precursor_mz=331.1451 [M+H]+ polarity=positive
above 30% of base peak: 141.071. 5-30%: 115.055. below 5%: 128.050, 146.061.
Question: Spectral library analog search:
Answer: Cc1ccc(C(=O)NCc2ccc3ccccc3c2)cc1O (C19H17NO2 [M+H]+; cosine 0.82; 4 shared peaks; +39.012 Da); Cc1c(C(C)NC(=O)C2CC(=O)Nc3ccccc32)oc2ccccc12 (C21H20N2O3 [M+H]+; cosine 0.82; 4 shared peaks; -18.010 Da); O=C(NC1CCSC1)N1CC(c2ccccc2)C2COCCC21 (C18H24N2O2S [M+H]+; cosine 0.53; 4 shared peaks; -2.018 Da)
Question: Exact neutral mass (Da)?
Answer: 330.1368
Question: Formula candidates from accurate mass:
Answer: C21H18N2O2 (+3.0 ppm), C13H22F4N2OS (-3.3 ppm), C11H24F2N4OS2 (+5.6 ppm); 58 CHNOPSFCl formulas within 10 ppm
Question: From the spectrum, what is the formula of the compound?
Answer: C21H18N2O2
Question: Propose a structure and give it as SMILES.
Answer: C(NC(=O)C1CC(=O)Nc2ccccc21)c1ccc2ccccc2c1
Question: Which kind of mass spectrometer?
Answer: Bruker timsTOF Pro 2
Question: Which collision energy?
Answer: 20/40/60 eV combined
Question: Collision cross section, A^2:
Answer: 177.6
